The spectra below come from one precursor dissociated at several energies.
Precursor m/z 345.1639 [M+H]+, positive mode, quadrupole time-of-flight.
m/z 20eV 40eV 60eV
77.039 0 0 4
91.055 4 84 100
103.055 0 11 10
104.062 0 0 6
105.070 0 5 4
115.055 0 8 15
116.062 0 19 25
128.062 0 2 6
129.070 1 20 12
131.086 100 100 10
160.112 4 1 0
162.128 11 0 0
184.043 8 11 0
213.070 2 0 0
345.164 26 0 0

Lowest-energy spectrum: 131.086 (C10H11+) on top. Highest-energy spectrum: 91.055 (C7H7+) on top.
Q: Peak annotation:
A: 184.043 C8H10NO2S+, 162.128 C11H16N+, 131.086 C10H11+, 129.070 C10H9+, 116.062 C9H8+, 115.055 C9H7+, 103.055 C8H7+, 91.055 C7H7+
Q: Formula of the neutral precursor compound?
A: C19H24N2O2S
Q: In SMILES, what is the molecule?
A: c1(CN(C)C(C)c2cccc(S(N)(=O)=O)c2)ccccc1C1CC1
